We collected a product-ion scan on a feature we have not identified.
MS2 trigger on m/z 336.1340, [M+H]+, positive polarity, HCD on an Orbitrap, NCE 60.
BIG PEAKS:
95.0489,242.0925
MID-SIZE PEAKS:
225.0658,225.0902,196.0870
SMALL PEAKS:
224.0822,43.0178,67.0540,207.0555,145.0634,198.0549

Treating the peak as [M+H]+ leaves a neutral of 336.1340 - 1.0073 = 335.1267 Da.
26 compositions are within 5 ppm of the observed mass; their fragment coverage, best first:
C9H15F2N9O3 +0.4 ppm, 100%
C19H17N3O3 -0.8 ppm, 100%
C12H14FN9O2 +3.8 ppm, 100%
Tie-break: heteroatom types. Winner C19H17N3O3 (-0.8 ppm, RDBE 13); runner-up C9H15F2N9O3 needs more element kinds.
Fragment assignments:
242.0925 C13H12N3O2+, loss of C6H6O
225.0658 C13H9N2O2+, loss of C6H9NO
224.0822 C13H10N3O+, loss of C6H8O2
196.0870 C12H10N3+, loss of C7H8O3
95.0489 C6H7O+, loss of C13H11N3O2
Annotation: Cc1ccc(CNc2ncnc3ccc(-c4ccc(CO)o4)cc23)o1, C19H17N3O3
